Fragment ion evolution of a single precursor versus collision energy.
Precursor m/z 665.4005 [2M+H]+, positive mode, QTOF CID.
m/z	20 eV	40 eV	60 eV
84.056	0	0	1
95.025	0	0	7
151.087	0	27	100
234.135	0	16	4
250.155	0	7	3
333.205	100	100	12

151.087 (C8H11N2O+) becomes the base peak at high energy, while 333.205 (C16H25N6O2+) holds that role at low energy.
- Which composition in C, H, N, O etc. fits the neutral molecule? C16H24N6O2
- Structure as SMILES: COC1CC(c2nncn2C)N(C(=O)c2cnn(CC(C)C)c2)C1
